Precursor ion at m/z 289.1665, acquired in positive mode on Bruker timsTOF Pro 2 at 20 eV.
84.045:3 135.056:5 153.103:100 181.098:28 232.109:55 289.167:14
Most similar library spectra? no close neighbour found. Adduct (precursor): [M+H]+. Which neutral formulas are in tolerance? C7H22ClFN8O (+1.1 ppm), C12H21FN4O3 (-1.9 ppm), C15H20N4O2 (+2.1 ppm), C15H28OS2 (+3.7 ppm); 15 CHNOPSFCl formulas within 10 ppm. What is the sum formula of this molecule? C15H20N4O2. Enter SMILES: Cc1cccc(NC(=O)C2CCCN2C(=O)N2CCC2)n1.
